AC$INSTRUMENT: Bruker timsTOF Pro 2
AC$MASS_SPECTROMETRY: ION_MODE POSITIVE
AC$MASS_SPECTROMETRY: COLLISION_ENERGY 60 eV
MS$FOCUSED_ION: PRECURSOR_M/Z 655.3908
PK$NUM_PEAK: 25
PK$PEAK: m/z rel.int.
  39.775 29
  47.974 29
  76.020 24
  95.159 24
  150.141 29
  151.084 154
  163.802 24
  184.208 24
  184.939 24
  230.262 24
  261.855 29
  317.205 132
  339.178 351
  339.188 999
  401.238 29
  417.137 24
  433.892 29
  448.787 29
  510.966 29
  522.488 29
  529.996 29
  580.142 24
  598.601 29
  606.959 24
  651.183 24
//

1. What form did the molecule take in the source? [2M+Na]+
2. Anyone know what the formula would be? C16H24N6O
3. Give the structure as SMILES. Cc1cc(NC(=O)NCCc2cn[nH]c2)nn1C1CCCCC1
